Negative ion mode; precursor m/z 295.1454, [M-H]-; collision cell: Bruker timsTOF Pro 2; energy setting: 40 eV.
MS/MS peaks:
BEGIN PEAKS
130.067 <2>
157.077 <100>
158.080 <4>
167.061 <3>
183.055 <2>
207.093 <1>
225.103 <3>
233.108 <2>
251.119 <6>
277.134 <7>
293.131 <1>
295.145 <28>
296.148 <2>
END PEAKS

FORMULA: C18H20N2O2
SMILES: Cc1nc2ccccc2cc1NC(=O)C1(C)CC2CCC1O2
NAME: 2-methyl-N-(2-methylquinolin-3-yl)-7-oxabicyclo[2.2.1]heptane-2-carboxamide
